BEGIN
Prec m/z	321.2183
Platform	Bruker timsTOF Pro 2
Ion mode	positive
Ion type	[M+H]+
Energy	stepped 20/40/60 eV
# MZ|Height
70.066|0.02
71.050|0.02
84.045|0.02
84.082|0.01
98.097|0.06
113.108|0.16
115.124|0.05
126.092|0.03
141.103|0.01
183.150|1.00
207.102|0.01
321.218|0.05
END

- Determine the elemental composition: C18H28N2O3
- Substructures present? amide; secondary amine; benzene ring; piperazine
- Can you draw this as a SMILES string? CCOc1ccccc1OCCCC(=O)N1CC(C)NC(C)C1
